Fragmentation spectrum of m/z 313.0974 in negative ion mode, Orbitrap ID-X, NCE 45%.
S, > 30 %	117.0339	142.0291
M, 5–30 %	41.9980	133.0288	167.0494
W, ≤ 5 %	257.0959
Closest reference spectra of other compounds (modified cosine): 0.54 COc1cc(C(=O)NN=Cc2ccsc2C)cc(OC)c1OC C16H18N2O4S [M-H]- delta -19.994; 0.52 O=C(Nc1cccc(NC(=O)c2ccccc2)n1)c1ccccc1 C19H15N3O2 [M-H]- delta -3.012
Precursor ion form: [M-H]-
What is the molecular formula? C20H14N2O2
Suggested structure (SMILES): O=C(NN=Cc1cccc2ccccc12)c1cc2ccccc2o1
